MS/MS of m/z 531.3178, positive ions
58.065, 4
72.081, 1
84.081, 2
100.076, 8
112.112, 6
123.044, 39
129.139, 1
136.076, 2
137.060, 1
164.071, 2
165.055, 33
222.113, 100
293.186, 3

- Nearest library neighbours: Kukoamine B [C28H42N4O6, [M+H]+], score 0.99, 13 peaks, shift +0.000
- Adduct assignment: [M+H]+
- Which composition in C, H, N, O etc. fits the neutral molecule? C28H42N4O6
- Molecular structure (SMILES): O=C(CCc1ccc(O)c(O)c1)NCCCNCCCCNCCCNC(=O)CCc1ccc(O)c(O)c1
- Putative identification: Kukoamine A
- MS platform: Orbitrap ID-X
- Collision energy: 60% (normalized)
